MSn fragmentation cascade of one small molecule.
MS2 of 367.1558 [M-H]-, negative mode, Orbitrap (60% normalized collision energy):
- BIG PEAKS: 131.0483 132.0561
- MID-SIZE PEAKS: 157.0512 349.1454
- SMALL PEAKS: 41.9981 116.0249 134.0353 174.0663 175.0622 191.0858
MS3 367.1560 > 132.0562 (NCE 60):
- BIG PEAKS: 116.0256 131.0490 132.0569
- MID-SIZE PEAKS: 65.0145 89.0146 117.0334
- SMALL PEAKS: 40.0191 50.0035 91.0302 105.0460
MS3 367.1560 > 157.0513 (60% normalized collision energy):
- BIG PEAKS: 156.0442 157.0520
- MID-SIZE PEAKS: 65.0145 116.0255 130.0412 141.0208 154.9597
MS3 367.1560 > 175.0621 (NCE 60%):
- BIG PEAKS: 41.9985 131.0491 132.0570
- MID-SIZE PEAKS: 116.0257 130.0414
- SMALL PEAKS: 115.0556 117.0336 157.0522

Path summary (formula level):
C23H19N4O- -(C16H13NO)-> C7H6N3-
C23H19N4O- -(C15H14O)-> C8H5N4-
C23H19N4O- -(C15H12)-> C8H7N4O-
Predicted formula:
C23H20N4O
What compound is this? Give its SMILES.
Cc1nc2nccc(C(=O)N3CCc4ccccc4C3c3ccccc3)c2[nH]1
